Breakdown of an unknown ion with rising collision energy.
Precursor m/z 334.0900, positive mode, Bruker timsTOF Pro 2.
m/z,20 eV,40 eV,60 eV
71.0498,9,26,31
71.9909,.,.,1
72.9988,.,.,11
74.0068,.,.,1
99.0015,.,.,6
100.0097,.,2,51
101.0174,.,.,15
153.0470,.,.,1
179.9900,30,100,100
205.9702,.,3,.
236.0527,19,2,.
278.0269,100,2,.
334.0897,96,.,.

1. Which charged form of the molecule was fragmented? [M+H]+
2. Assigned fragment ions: 278.0269 C8H12N3O4S2+; 236.0527 C7H14N3O2S2+; 101.0174 C3H5N2S+; 100.0097 C3H4N2S+; 72.9988 C2H3NS+; 71.0498 C4H7O+
3. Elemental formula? C12H19N3O4S2
4. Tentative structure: CC(C)(C)NS(=O)(=O)c1cnc(NC(=O)C2CCCO2)s1
